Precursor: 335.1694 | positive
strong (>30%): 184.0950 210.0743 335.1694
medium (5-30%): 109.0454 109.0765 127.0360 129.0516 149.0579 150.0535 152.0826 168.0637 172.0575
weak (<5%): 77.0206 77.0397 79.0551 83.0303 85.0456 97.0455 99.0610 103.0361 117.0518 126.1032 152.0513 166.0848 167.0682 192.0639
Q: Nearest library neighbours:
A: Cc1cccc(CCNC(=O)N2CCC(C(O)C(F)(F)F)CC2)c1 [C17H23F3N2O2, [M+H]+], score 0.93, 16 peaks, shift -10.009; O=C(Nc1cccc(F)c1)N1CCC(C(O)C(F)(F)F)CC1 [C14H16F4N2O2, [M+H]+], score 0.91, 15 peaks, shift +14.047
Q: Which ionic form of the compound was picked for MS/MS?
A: [M+H]+
Q: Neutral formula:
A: C14H21F3N4O2
Q: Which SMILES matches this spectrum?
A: Cn1cc(CCNC(=O)N2CCC(C(O)C(F)(F)F)CC2)cn1
Q: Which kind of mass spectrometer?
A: Bruker timsTOF Pro 2
Q: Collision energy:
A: 20/40/60 eV combined
Q: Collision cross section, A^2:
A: 165.9
